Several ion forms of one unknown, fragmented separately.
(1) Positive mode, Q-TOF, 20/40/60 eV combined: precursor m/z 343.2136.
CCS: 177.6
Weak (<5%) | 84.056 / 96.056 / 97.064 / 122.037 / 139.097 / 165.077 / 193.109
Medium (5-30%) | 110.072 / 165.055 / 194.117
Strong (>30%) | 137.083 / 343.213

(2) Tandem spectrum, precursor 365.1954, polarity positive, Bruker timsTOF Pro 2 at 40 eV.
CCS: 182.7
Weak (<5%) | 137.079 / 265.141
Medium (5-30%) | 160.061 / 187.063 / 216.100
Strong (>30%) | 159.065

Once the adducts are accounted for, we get 342.2063 from 343.2136 as [M+H]+, 342.2062 from 365.1954 as [M+Na]+.
Question: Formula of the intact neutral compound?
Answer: C19H26N4O2
Question: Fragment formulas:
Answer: from the [M+H]+ precursor, 139.097 C6H11N4+; 137.083 C6H9N4+; 110.072 C5H8N3+; 97.064 C6H9O+
Question: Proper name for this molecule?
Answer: 2-[2-methyl-5-(propan-2-yl)phenoxy]-1-{3-methyl-5H,6H,7H,8H-[1,2,4]triazolo[4,3-a]pyrazin-7-yl}propan-1-one
Question: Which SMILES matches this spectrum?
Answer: Cc1ccc(C(C)C)cc1OC(C)C(=O)N1CCn2c(C)nnc2C1
